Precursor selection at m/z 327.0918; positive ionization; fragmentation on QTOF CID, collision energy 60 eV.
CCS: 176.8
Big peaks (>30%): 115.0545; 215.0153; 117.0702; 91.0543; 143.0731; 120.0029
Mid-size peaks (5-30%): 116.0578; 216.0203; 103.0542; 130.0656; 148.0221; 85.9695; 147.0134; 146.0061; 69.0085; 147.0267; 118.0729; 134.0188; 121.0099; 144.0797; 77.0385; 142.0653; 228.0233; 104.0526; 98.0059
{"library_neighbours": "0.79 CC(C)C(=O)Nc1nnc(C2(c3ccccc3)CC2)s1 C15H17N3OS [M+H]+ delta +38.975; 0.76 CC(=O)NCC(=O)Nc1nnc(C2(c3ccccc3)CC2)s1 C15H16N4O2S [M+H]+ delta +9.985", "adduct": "[M+H]+", "candidate_formulas": "C10H20Cl2N6S (-0.6 ppm), C14H21Cl2FO3 (-2.0 ppm), C16H14N4O2S (+2.4 ppm), C15H19ClN2O2S (-3.2 ppm), C13H20F2O3S2 (+7.1 ppm); 84 CHNOPSFCl formulas within 10 ppm", "formula": "C16H14N4O2S", "precursor_ion": "C16H15N4O2S+", "fragments": "117.0702 C9H9+; 115.0545 C9H7+; 103.0542 C8H7+; 91.0543 C7H7+; 77.0385 C6H5+", "groups": "amide, benzene ring", "smiles": "Cc1cc(C(=O)Nc2nnc(C3(c4ccccc4)CC3)s2)no1"}
